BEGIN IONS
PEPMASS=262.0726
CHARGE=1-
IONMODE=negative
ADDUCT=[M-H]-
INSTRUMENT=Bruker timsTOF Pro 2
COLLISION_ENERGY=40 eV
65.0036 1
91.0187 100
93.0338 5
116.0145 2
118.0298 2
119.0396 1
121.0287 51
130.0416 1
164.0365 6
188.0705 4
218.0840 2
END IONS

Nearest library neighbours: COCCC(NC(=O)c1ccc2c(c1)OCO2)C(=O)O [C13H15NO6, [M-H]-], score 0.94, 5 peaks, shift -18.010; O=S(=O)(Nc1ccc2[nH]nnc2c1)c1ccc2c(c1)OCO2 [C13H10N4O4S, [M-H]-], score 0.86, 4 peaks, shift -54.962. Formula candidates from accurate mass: C14H17NS2 (-1.4 ppm), C8H16F3NO3S (-1.6 ppm), C13H13NO5 (+1.9 ppm), C14H14FNOS (+7.1 ppm); 18 CHNOPSFCl formulas within 10 ppm. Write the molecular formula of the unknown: C13H13NO5. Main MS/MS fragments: 188.0705 C11H10NO2-, 164.0365 C8H6NO3-, 121.0287 C7H5O2-, 93.0338 C6H5O-, 91.0187 C6H3O-. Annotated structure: O=C(O)C1CCN(C(=O)c2ccc3c(c2)OCO3)C1. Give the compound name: 1-(1,3-dioxaindane-5-carbonyl)pyrrolidine-3-carboxylic acid.
